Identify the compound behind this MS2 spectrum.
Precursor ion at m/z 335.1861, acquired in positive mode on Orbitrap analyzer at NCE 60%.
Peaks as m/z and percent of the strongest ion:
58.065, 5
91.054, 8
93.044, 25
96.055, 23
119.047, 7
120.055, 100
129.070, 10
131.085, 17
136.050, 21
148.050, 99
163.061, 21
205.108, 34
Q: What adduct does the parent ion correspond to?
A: [M+H]+
Q: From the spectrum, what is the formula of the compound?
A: C20H22N4O
Q: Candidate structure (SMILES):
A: C1(N(CCC)C(=O)c2ccc3nncn3c2)CCc2ccccc2C1
